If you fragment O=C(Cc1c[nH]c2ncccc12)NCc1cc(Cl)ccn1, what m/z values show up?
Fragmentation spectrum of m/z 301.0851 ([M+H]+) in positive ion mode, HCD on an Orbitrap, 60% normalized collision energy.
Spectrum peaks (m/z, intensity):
Tall (30-100%): 131.060 [C8H7N2+]. Medium (5-30%): 144.021 143.037 [C6H8ClN2+]. Short (0-5%): 159.055 [C9H7N2O+] 104.049 132.068 [C8H8N2+].
